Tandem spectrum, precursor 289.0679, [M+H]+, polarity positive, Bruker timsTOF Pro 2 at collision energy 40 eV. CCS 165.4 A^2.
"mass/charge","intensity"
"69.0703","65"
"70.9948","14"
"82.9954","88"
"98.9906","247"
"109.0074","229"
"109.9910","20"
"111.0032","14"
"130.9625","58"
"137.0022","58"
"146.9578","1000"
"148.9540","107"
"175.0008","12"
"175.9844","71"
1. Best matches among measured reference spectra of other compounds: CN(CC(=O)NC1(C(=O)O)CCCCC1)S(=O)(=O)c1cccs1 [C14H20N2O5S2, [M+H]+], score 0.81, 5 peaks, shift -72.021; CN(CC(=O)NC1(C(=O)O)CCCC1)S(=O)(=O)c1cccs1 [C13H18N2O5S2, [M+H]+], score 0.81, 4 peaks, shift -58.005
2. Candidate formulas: C9H16ClF2N2O2P (+0.1 ppm), C11H16N2O3S2 (+1.4 ppm), C9H18FO5PS (+3.3 ppm), C6H11F3N6O2S (-3.5 ppm), C13H14F2O3S (-8.8 ppm); 55 CHNOPSFCl formulas within 10 ppm
3. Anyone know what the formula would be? C11H16N2O3S2
4. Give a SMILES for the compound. O=C(CNS(=O)(=O)c1cccs1)NC1CCCC1
